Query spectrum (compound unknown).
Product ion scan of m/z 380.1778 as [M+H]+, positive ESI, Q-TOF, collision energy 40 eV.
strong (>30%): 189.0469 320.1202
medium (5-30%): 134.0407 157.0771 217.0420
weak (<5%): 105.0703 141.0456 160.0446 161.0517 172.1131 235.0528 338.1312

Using [M+H]+, the arithmetic 380.1778 - 1.0073 gives 379.1705 Da for M.
Elemental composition C22H22FN3O2 (+2.4 ppm, RDBE 13), picked from 77 formulas within 10 ppm.
Going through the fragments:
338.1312 C19H17FN3O2+, loss of propene (C3H6)
320.1202 C19H15FN3O+, loss of C3H8O
217.0420 C11H6FN2O2+, loss of C11H17N
189.0469 C10H6FN2O+, loss of C12H17NO
105.0703 C8H9+, loss of C14H14FN3O2
Substructure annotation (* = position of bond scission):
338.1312 *N(C(=O)c1nn(-c2ccc(F)cc2)ccc1=O)c1ccc(CC)cc1
217.0420 *C(=O)c1nn(-c2ccc(F)cc2)ccc1=O
189.0469 *c1nn(-c2ccc(F)cc2)ccc1=O
105.0703 *c1ccc(CC)cc1
Identity: N-(4-ethylphenyl)-1-(4-fluorophenyl)-4-oxo-N-(propan-2-yl)-1,4-dihydropyridazine-3-carboxamide, C22H22FN3O2, structure CCc1ccc(N(C(=O)c2nn(-c3ccc(F)cc3)ccc2=O)C(C)C)cc1.
